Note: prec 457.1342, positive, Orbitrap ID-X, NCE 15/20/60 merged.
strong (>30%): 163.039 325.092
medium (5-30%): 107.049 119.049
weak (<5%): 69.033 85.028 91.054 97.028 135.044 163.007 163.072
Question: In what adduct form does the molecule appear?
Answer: [M+H]+
Question: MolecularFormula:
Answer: C20H24O12
Question: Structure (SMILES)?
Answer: O=c1ccc2ccc(OC3OC(COC4OCC(O)C(O)C4O)C(O)C(O)C3O)cc2o1
Question: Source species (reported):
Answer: Stellera chamaejasme
